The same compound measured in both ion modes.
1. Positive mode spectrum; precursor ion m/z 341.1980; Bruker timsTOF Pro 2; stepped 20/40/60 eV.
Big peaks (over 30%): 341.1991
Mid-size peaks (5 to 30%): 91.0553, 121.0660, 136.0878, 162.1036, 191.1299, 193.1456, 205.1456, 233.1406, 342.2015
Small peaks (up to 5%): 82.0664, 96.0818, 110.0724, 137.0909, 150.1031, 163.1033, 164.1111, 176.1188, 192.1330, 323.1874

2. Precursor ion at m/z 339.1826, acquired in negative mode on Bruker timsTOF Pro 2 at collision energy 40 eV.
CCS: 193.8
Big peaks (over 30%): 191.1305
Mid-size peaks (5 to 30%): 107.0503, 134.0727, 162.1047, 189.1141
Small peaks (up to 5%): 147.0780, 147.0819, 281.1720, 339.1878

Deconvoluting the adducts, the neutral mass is 340.1907 from 341.1980 as [M+H]+, 340.1899 from 339.1826 as [M-H]-.
Predicted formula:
C19H24N4O2
What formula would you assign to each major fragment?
from the [M-H]- precursor, 191.1305 C10H15N4-; 189.1141 C10H13N4-; 162.1047 C9H12N3-; 134.0727 C7H8N3-; 107.0503 C7H7O-
Tentative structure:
c1ccc(OCC(=O)N2CCC(c3n[nH]c(C4CC4)n3)CC2)cc1C
